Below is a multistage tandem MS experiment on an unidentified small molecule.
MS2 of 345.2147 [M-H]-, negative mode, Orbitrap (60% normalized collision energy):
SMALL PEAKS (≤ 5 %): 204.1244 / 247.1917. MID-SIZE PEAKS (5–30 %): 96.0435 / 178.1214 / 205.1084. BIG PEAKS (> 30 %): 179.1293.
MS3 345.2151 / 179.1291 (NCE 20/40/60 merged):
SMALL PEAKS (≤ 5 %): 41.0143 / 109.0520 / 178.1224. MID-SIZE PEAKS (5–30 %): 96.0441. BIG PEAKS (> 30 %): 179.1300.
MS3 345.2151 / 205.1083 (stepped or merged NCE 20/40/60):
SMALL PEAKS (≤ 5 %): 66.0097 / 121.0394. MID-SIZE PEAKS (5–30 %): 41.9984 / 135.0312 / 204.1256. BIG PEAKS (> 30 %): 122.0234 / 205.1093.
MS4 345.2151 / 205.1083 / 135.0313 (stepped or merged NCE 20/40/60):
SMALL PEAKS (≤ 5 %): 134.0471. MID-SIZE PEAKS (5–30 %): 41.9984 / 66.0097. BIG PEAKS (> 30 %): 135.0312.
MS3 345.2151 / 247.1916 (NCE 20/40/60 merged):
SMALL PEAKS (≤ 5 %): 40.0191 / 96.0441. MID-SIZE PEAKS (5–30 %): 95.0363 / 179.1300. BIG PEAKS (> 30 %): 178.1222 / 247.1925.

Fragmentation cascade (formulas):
C16H25N8O-, minus C7H10N4O gives C9H15N4-
C16H25N8O-, minus C2H2N4O gives C14H23N4-
Question: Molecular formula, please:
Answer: C16H26N8O
Question: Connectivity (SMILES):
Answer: n1cn(C(C(=O)Nc2n[nH]c(CCC3CCCC3)n2)C(C)CC)nn1
